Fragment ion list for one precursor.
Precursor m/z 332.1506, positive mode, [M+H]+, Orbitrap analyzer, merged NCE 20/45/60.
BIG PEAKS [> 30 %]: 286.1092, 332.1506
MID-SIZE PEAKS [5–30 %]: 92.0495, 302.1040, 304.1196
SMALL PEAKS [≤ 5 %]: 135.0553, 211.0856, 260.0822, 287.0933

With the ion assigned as [M+H]+, the free molecule has mass 332.1506 - 1.0073 = 331.1433.
Candidates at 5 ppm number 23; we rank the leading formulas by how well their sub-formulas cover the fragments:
C19H17N5O 0.0 ppm, 100%
C15H22FNO6 +0.6 ppm, 91%
C11H18F5N5O +0.5 ppm, 90%
C19H17N5O (0.0 ppm, RDBE 14) gives the best fit to the product ions.
Peak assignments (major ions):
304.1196 C17H14N5O+, loss of ethylene (C2H4)
302.1040 C17H12N5O+, loss of C2H6
286.1092 C17H12N5+, loss of ethanol (C2H6O)
92.0495 C6H6N+, loss of C13H12N4O
The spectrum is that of N-(2-ethoxyphenyl)-1-phenyl-1H-pyrazolo[3,4-d]pyrimidin-4-amine, C19H17N5O, SMILES CCOc1ccccc1Nc1ncnc2c1cnn2-c1ccccc1.
